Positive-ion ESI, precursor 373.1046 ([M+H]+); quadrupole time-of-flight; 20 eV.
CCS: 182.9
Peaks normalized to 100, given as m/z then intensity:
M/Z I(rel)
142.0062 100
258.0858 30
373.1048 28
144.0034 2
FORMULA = C16H16ClF3N4O
SMILES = Cn1cc(Cl)cc1C(=O)N1CCN(c2ccc(C(F)(F)F)cn2)CC1
